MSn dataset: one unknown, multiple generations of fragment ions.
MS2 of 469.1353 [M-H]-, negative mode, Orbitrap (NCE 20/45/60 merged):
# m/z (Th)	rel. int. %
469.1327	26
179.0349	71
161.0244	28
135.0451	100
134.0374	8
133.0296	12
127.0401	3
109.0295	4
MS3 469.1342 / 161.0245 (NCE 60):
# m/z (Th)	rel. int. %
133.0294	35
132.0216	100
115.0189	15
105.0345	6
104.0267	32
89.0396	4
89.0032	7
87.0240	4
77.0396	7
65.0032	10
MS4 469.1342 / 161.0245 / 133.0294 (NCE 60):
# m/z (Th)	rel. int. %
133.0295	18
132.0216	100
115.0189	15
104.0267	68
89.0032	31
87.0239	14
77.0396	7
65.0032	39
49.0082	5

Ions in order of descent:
C21H25O12-, minus C12H20O9 gives C9H5O3-, minus CO gives C8H5O2-
What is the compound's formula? C21H26O12
What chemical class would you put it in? Phenylpropanoids and polyketides > Cinnamic acids and derivatives > Hydroxycinnamic acids and derivatives
Annotation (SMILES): O=C(C=Cc1ccc(O)c(O)c1)OC1C(O)C=CC(OC2OC(CO)C(O)C(O)C2O)C1O
